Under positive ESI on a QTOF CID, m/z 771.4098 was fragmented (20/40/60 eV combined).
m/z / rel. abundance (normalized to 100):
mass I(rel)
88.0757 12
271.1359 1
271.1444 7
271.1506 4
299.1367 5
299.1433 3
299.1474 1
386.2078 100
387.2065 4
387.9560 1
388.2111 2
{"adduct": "[2M+H]+", "formula": "C21H27N3O4", "groups": "amide; benzene ring; morpholine", "smiles": "Cc1nc(CC(C)C)oc1C(=O)Nc1ccc(CC(=O)N2CCOCC2)cc1"}
